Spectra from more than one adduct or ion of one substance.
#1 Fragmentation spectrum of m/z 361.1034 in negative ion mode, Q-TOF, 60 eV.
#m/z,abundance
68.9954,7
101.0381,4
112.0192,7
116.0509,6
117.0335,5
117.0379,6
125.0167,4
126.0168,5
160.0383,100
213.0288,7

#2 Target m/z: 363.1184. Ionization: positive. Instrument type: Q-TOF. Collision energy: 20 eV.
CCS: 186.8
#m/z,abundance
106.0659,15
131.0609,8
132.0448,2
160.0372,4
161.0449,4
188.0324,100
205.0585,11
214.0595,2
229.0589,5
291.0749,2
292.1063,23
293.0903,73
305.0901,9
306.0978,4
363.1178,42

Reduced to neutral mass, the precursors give 362.1107 from 361.1034 as [M-H]-, 362.1111 from 363.1184 as [M+H]+.
1. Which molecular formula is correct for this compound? C16H13F3N6O
2. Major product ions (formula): from the [M+H]+ precursor, 293.0903 C15H12F3N2O+; 205.0585 C8H8F3N2O+; 188.0324 C8H5F3NO+; 160.0372 C7H5F3N+
3. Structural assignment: N(C(=O)c1ccc(C(F)(F)F)nc1C)C(c1ccccc1)c1nnn[nH]1
